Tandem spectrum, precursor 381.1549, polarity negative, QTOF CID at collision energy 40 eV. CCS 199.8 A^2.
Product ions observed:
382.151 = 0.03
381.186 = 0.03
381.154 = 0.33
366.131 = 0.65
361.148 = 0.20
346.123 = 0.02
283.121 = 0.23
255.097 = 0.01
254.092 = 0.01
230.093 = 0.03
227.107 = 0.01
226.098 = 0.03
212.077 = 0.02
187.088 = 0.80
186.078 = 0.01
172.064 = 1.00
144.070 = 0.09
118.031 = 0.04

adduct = [M-H]-
formula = C18H21F3N4O2
smiles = COc1cccc(-c2nc(C(=O)NC3CCN(CC(F)(F)F)C3)c(C)[nH]2)c1
name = 2-(3-methoxyphenyl)-5-methyl-N-[1-(2,2,2-trifluoroethyl)pyrrolidin-3-yl]-1H-imidazole-4-carboxamide
